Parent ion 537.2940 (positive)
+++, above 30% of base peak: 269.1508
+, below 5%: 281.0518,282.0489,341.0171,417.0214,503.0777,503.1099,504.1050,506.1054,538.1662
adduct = [2M+H]+
formula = C14H16N6
fragments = 269.1508 C14H17N6+
instrument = Bruker timsTOF Pro 2
collision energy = 20 eV
ccs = 216.7
